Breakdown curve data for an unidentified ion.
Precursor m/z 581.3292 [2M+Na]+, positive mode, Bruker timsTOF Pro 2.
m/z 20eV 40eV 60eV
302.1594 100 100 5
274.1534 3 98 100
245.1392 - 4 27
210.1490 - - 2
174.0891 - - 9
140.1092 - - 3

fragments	302.1594 C13H21N5NaO2+; 245.1392 C13H17N4O+
formula	C13H21N5O2
smiles	C(C(=O)N1CCCCC1Cc1nn[nH]n1)C1CCCO1
